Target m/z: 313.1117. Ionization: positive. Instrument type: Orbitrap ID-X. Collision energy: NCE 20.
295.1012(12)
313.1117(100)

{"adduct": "[M+H]+", "candidate_formulas": "C16H16N4OS (-0.2 ppm), C17H22Cl2O (-1.1 ppm), C11H19F2N2O4P (-2.0 ppm); 25 CHNOPSFCl formulas within 5 ppm", "formula": "C16H16N4OS", "smiles": "Cn1nc(-c2ccncc2)cc1CNC(=O)Cc1cccs1"}
